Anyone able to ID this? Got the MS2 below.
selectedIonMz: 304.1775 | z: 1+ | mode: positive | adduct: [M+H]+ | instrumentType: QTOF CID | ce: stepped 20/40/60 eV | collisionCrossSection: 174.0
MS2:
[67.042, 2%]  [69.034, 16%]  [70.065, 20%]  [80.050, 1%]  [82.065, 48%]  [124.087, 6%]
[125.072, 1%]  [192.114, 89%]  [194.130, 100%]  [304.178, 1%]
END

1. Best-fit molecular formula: C15H21N5O2
2. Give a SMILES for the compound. C1(c2noc(C3CC3)n2)CCCN1Cc1nnc(C(C)C)o1
